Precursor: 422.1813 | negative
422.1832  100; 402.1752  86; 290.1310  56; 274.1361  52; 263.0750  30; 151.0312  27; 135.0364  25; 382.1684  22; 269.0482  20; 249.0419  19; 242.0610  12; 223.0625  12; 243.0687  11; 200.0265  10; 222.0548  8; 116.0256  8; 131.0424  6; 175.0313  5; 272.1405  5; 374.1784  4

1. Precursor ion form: [M-H]-
2. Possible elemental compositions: C20H24F3N5O2 (+0.9 ppm), C19H29ClF3N3O2 (-3.5 ppm), C23H31F2NS2 (+4.7 ppm); 58 CHNOPSFCl formulas within 5 ppm
3. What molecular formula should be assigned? C20H24F3N5O2
4. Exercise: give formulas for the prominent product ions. 402.1752 C20H22F2N5O2-, 290.1310 C15H17FN3O2-, 274.1361 C15H17FN3O-
5. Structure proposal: CC1CCCCN1CC(=O)Nc1ccc(F)c(NC(=O)c2cnn(C)c2C(F)F)c1
6. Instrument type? Orbitrap ID-X, MSn scans merged into one pseudo-MS2
7. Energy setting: NCE 20/30/40/60 merged
